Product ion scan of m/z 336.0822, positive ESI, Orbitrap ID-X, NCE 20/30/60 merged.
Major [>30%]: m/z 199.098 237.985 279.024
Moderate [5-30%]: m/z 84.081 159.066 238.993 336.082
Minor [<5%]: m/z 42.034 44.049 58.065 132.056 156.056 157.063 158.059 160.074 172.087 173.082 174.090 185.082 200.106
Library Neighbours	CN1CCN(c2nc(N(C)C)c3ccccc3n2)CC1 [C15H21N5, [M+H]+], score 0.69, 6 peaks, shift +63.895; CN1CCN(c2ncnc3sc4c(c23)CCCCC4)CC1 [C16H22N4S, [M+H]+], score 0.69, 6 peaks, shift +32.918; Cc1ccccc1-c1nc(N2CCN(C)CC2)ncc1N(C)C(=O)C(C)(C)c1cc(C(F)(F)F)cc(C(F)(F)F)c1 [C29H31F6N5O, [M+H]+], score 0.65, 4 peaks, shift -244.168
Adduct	[M+H]+
Formula	C14H18BrN5
Fragments	279.024 C11H12BrN4+, 238.993 C8H8BrN4+, 237.985 C8H7BrN4+, 199.098 C11H11N4+, 84.081 C5H10N+
Smiles	CN1CCN(c2ncnc3c2c(Br)cn3C2CC2)CC1
